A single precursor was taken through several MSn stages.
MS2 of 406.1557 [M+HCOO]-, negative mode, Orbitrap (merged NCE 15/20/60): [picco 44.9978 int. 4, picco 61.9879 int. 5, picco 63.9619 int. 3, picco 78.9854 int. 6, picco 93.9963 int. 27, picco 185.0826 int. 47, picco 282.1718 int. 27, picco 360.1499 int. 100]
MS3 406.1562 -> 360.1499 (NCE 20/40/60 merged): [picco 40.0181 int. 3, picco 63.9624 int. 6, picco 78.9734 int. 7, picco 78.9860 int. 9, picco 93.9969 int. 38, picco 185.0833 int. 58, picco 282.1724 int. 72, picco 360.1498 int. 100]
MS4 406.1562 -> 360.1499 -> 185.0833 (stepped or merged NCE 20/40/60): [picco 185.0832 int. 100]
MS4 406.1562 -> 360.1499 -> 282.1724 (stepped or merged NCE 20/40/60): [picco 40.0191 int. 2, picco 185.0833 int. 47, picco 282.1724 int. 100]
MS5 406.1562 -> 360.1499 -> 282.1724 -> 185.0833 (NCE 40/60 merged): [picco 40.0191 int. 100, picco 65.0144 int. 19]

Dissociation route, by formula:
C18H24N5O4S- -(CH2O2)-> C17H22N5O2S- -(C7H13NO2S)-> C10H9N4-
C18H24N5O4S- -(CH2O2)-> C17H22N5O2S- -(CH2O2S)-> C16H20N5- -(C6H11N)-> C10H9N4-
FORMULA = C17H23N5O2S
SMILES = Cc1nc(NC2CCCC2CNS(C)(=O)=O)cc(-c2ccccn2)n1
